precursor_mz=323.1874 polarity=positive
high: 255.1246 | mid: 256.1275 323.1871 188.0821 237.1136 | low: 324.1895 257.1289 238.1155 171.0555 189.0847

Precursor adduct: [M+H]+. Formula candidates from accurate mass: C19H22N4O (+2.4 ppm), C18H27ClN2O (-3.3 ppm), C19H30S2 (+3.8 ppm), C17H32Cl2O (-9.0 ppm); 25 CHNOPSFCl formulas within 10 ppm. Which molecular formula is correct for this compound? C19H22N4O. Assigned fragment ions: 255.1246 C14H15N4O+, 237.1136 C14H13N4+. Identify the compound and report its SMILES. C1(Nc2cccc(NC(=O)c3ccnc(C4CC4)n3)c2)CCCC1. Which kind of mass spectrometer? Bruker timsTOF Pro 2. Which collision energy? 20 eV. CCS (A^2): 191.2.
